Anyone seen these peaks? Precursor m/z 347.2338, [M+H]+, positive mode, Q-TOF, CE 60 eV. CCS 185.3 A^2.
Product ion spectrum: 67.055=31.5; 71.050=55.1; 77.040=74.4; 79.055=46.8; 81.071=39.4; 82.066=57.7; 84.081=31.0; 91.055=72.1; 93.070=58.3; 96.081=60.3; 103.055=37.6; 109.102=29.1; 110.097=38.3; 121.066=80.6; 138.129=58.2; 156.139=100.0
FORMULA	C20H30N2O3
SMILES	C1(C2CCCO2)CCN(C(=O)NCCc2cccc(OCC)c2)CC1
